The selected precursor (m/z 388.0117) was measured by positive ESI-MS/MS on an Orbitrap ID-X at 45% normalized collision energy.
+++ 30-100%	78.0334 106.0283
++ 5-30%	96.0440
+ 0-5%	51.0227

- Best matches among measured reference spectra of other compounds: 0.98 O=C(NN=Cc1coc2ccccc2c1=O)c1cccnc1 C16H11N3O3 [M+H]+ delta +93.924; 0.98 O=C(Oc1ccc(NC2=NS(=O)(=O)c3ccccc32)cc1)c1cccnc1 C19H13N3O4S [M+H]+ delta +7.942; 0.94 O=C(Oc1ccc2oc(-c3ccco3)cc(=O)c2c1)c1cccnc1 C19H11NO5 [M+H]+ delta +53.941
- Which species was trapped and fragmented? [M+H]+
- Candidate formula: C17H14BrN3OS
- Determine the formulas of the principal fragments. 106.0283 C6H4NO+; 78.0334 C5H4N+
- What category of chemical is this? Aryl thioethers
- Identify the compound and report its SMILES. Cc1nn(C(=O)c2cccnc2)c(C)c1Sc1ccc(Br)cc1
